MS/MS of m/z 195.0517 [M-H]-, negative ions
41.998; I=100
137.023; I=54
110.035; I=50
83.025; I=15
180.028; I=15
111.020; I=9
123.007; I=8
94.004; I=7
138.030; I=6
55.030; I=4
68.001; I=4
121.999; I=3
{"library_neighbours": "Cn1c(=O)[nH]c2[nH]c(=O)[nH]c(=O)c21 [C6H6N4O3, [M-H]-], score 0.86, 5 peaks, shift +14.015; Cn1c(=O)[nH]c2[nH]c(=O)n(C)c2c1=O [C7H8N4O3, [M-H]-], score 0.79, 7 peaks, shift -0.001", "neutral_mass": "196.0596", "formula": "C7H8N4O3", "diagnostic_ions": "41.998 = cyanate", "rdbe": "6", "groups": "imidazole, pyrimidine", "smiles": "Cn1c(=O)c2[nH]c(=O)[nH]c2n(C)c1=O", "name": "1,3-Dimethyluric acid", "instrument": "Orbitrap ID-X", "collision_energy": "NCE 60"}
